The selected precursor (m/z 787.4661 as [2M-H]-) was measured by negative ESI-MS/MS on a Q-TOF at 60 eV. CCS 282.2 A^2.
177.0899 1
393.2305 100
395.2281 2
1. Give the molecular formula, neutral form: C23H30N4O2
